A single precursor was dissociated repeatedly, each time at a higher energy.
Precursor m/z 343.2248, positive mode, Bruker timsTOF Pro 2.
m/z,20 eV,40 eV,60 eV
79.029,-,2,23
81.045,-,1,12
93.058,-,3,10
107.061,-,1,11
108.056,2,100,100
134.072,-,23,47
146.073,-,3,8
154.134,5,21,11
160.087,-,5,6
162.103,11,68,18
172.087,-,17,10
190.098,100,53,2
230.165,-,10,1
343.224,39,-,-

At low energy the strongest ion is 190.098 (C10H12N3O+), but at high energy 108.056 (C5H6N3+) outgrows it.
Precursor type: [M+H]+
Anyone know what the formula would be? C18H26N6O
Putative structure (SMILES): CC(C)(C)Cc1cc(NC(=O)C2CCN(c3cnccn3)CC2)[nH]n1
Which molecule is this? N-[3-(2,2-dimethylpropyl)-1H-pyrazol-5-yl]-1-(pyrazin-2-yl)piperidine-4-carboxamide
